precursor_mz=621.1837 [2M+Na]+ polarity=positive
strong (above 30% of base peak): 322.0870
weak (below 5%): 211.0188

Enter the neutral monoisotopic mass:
299.0969
Which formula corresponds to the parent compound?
C14H15F2NO4
Parent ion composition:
C28H30F4N2NaO8+
double_bond_equivalents:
7
Which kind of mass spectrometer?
Bruker timsTOF Pro 2
Collision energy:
40 eV
CCS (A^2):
224.4
